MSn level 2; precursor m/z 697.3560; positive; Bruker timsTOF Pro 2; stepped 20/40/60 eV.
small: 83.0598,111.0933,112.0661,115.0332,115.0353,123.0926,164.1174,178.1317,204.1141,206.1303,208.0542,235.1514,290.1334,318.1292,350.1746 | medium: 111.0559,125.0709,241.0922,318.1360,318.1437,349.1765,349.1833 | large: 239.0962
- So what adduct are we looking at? [2M+H]+
- Monoisotopic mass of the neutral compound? 348.1732
- Chemical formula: C16H24N6OS
- Annotated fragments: 239.0962 C10H15N4OS+; 208.0542 C9H10N3OS+; 125.0709 C6H9N2O+; 115.0332 C4H7N2S+; 111.0559 C5H7N2O+
- Proposed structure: CCc1nnc(CNC2CC(=O)N(C)C2c2c(C)nn(C)c2C)s1
